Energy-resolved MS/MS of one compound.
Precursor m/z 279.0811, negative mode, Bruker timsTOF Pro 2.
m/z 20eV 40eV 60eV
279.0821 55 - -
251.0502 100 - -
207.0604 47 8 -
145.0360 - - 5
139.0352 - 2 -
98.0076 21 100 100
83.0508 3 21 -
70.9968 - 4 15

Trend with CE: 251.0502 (C11H11N2O3S-) dominant early, 98.0076 (C4H4NS-) dominant late.
Adduct: [M-H]-
Formula: C13H16N2O3S
Smiles: Cc1csc(C2(NC(=O)C3CC3C(=O)O)CCC2)n1
